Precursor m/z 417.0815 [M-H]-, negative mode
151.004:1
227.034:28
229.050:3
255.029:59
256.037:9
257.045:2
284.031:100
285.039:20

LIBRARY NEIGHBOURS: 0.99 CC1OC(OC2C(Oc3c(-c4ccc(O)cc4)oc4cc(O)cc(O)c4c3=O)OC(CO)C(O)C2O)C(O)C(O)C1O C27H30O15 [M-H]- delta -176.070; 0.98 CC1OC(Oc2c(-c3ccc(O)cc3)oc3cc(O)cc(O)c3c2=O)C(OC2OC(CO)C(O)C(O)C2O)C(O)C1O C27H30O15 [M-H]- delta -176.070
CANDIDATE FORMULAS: C20H18O10 (-2.9 ppm), C15H22Cl2F6O2 (-3.2 ppm), C18H11FN10S (+3.6 ppm), C23H21Cl2FO2 (-3.6 ppm); 136 CHNOPSFCl formulas within 5 ppm
FORMULA: C20H18O10
PRECURSOR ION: C20H17O10-
FRAGMENTS: 285.039 C15H9O6-, 284.031 C15H8O6-, 255.029 C14H7O5-
CLASS: Flavonoids / Flavonoid glycosides
NP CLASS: Shikimates and Phenylpropanoids > Flavonoids
SMILES: O=c1c(OC2OCC(O)C(O)C2O)c(-c2ccc(O)cc2)oc2cc(O)cc(O)c12
REPORTED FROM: Rosa gallica, Rosa chinensis
INSTRUMENT: Orbitrap ID-X
COLLISION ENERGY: 45% (normalized)
